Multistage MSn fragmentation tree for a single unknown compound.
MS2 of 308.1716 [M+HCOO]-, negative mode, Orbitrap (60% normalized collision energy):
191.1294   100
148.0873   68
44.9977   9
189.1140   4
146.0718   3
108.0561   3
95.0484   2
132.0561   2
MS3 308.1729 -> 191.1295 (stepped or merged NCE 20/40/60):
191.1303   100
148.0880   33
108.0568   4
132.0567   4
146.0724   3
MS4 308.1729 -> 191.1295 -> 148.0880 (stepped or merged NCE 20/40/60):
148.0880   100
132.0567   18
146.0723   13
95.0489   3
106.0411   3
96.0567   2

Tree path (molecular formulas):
C14H22N5O3- -(C4H7NO3)-> C10H15N4- -(C2H5N)-> C8H10N3-
Q: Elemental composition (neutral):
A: C13H21N5O
Q: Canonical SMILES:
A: CCNC(=O)N1CC(c2n[nH]c(C)n2)C(C2CC2)C1
